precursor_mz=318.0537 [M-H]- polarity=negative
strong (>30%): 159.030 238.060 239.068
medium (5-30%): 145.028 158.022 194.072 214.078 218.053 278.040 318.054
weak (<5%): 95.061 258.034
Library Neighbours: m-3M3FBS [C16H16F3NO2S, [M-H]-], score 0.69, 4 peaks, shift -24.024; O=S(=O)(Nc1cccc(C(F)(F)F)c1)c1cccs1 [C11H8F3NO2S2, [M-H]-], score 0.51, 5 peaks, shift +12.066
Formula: C12H12F3N3O2S
Groups: aniline nitrogen, sulfonamide, benzene ring, imidazole, trifluoromethyl
Smiles: C(F)(F)(F)c1ccc(NS(=O)(=O)c2cn(C)c(C)n2)cc1
Instrument: Bruker timsTOF Pro 2
Collision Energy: 40 eV
Ccs: 170.1
